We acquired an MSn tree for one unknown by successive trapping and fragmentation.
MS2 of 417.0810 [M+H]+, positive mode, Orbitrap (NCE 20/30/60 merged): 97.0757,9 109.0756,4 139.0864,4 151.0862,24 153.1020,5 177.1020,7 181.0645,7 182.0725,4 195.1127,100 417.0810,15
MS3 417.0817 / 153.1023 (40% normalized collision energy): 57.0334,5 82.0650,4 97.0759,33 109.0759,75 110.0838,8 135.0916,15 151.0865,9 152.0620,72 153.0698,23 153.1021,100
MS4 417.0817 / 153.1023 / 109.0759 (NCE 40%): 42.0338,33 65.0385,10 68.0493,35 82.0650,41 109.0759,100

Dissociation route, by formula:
C20H22BrN2O3+, minus C12H9BrO2 gives C8H13N2O+, minus C2H4O gives C6H9N2+
Formula	C20H21BrN2O3
Smiles	CC(=O)c1c(C)nn(CC(O)COc2ccc3cc(Br)ccc3c2)c1C
